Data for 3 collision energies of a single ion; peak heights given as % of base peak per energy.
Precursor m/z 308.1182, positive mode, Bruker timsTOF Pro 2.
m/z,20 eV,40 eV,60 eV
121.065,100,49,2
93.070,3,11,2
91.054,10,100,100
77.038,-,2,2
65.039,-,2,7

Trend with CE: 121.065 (C8H9O+) dominant early, 91.054 (C7H7+) dominant late.
adduct: [M+H]+
formula: C13H17N5O2S
smiles: COc1ccccc1CN(C)C(=O)CSc1nnnn1C
